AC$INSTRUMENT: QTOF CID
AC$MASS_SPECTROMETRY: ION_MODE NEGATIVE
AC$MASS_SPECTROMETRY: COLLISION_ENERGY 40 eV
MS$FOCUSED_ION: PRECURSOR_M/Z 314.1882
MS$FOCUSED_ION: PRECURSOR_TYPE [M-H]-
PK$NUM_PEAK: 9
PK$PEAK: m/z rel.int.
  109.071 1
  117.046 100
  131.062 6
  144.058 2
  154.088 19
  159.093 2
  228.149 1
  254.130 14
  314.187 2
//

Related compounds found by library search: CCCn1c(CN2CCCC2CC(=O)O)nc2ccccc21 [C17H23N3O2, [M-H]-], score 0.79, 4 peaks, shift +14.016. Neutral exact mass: 315.1947. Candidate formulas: C9H27FN7O2P (+2.2 ppm), C18H25N3O2 (+2.5 ppm), C16H30NO3P (-2.7 ppm), C8H23F2N9O2 (+3.8 ppm), C11H22FN9O (+7.4 ppm); 18 CHNOPSFCl formulas within 10 ppm. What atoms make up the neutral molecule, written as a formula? C18H25N3O2. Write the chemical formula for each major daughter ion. 254.130 C15H16N3O-; 154.088 C8H12NO2-; 131.062 C8H7N2-; 117.046 C7H5N2-. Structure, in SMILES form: CCCn1c(CNC2CCCC(C(=O)O)C2)nc2ccccc21.
